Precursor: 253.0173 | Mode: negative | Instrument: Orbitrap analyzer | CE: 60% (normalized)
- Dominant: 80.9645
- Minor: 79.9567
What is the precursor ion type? [M-H]-
Possible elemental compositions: C14H7ClN2O (-0.4 ppm), C11H10O5S (-1.3 ppm), C12H3FN4O2 (+2.3 ppm), C6H10F4O4S (+3.9 ppm), C9H7ClF4N2 (+4.7 ppm); 16 CHNOPSFCl formulas within 5 ppm
Candidate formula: C11H10O5S
Name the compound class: Naphthoquinones
Suggested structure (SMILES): c1ccc2c(c1)C(=O)CC(C)(S(=O)(=O)O)C2=O
Title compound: Menadione bisulfite
